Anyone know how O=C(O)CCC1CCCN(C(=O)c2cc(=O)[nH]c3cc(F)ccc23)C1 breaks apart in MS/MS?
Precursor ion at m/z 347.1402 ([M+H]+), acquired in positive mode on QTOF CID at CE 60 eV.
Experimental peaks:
Peak m/z	Int.
107.0295	7
134.0405	100
146.0402	5
162.0354	11
